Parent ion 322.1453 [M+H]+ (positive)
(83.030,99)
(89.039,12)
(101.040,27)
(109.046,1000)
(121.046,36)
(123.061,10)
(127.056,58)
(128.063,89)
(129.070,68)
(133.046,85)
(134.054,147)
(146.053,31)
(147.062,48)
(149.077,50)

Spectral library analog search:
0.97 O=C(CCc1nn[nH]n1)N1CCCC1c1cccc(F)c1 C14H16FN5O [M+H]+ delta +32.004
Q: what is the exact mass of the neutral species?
321.1376
Formula:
C17H20FNO4
MS2 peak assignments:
149.077 C10H10F+; 134.054 C9H7F+; 133.046 C9H6F+; 129.070 C10H9+; 109.046 C7H6F+
Proposed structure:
O=C(NC1CC(c2ccccc2F)C1)C1=CC(O)C(O)C(O)C1
Chemical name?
(3R,4S,5R)-3,4,5-trihydroxy-N-[(1r,3r)-3-(2-fluorophenyl)cyclobutyl]cyclohex-1-ene-1-carboxamide
MS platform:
Bruker timsTOF Pro 2
Collision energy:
60 eV
CCS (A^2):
184.5
